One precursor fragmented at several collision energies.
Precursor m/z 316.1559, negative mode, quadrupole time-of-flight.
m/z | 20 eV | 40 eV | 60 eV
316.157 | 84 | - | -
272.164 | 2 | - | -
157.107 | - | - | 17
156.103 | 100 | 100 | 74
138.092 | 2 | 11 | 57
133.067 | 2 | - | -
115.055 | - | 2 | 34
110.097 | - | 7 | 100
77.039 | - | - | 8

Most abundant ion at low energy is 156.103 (C8H14NO2-); at high energy it is 110.097 (C7H12N-).
adduct	[M-H]-
fragments	156.103 C8H14NO2-, 138.092 C8H12NO-, 115.055 C9H7-, 110.097 C7H12N-
formula	C18H23NO4
smiles	O=C(O)CCC1CCCCN1C(=O)C1OCCc2ccccc21
